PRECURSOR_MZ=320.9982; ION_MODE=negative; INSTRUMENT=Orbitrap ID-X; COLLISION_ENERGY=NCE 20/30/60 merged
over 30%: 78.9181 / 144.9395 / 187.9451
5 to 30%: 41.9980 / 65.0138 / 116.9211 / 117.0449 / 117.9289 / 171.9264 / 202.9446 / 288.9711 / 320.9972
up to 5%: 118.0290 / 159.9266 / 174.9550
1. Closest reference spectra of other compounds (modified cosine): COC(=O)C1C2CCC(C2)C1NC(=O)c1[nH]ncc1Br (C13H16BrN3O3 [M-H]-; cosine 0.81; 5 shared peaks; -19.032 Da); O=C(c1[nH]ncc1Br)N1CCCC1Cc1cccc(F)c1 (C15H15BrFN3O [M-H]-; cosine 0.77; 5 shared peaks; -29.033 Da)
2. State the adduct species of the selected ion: [M-H]-
3. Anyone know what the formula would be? C12H11BrN4O2
4. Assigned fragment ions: 187.9451 C4H3BrN3O-, 144.9395 C3H2BrN2-, 117.0449 C7H5N2-, 78.9181 Br-, 41.9980 CNO-
5. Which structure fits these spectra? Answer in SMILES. COc1ccccc1C=NNC(=O)c1[nH]ncc1Br
